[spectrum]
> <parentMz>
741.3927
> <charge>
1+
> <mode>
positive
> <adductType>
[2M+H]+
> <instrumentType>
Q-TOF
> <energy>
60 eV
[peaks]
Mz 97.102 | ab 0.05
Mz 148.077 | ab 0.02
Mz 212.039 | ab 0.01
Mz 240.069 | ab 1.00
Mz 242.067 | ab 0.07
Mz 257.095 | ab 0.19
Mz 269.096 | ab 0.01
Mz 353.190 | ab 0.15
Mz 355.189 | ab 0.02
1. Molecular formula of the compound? C18H30N2O4S
2. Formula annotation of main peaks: 257.095 C11H17N2O3S+; 240.069 C11H14NO3S+; 97.102 C7H13+
3. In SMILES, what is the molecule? CCC(C)(CNC(=O)c1cc(C)c(C)c(S(=O)(=O)N(C)C)c1)C(C)O
